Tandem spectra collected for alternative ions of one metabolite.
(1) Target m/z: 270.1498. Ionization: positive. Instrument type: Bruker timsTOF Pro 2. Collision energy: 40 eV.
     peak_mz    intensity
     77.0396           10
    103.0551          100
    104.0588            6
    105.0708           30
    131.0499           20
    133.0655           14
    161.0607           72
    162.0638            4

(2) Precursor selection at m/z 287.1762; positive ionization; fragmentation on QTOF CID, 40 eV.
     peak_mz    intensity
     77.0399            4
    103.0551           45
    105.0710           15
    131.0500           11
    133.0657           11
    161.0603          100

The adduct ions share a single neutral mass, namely 286.1691 from 270.1498 as [M+H-NH3]+, 286.1689 from 287.1762 as [M+H]+.
FORMULA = C17H22N2O2
FRAGMENTS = from the [M+H]+ precursor, 161.0603 C10H9O2+; 133.0657 C9H9O+; 131.0500 C9H7O+; 105.0710 C8H9+; 103.0551 C8H7+
SMILES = NC1CC(NC(=O)c2cccc3c2CCOC3)C12CCC2
